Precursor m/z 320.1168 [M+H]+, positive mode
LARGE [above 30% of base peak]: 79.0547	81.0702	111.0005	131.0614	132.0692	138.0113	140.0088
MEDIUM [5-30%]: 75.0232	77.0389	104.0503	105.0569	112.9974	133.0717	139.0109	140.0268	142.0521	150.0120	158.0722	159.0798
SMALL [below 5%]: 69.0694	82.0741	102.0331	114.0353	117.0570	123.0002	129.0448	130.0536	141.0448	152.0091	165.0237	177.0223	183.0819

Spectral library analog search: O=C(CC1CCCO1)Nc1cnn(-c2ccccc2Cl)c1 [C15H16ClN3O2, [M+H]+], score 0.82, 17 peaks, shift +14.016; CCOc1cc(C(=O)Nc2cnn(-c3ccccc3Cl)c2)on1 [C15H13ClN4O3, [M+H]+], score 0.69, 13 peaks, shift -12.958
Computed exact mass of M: 319.1088
Formula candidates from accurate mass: C10H22FNO7S (-1.8 ppm), C16H18ClN3O2 (+2.4 ppm), C14H14FN5O3 (+4.6 ppm), C13H22ClN3O2S (-8.2 ppm), C9H23ClFN5S2 (+8.7 ppm); 54 CHNOPSFCl formulas within 10 ppm
Identify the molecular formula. C16H18ClN3O2
Which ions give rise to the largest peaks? 177.0223 C9H6ClN2+, 142.0521 C9H6N2+, 111.0005 C6H4Cl+, 105.0569 C7H7N+, 81.0702 C6H9+, 79.0547 C6H7+, 77.0389 C6H5+, 75.0232 C6H3+
What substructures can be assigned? amide, benzene ring, pyrazole, aryl chloride
Connectivity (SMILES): c1nn(-c2ccccc2Cl)cc1NC(=O)C1CCOC(C)C1
Which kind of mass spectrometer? Bruker timsTOF Pro 2
Energy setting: 60 eV
Collision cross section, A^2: 180.1
